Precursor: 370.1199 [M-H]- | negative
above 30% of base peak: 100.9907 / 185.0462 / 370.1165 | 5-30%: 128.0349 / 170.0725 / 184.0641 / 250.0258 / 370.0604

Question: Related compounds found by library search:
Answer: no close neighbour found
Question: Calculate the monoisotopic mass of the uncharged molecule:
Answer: 371.1261
Question: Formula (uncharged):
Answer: C17H18ClN7O
Question: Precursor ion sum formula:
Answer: C17H17ClN7O-
Question: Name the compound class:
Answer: Carboxylic acids and derivatives / Carboxylic acid derivatives
Question: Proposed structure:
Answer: O=C(Nc1cn[nH]c1-c1ccccn1)c1nn(C2CCNCC2)cc1Cl
Question: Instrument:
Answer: Orbitrap ID-X
Question: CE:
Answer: stepped or merged NCE 20/30/60
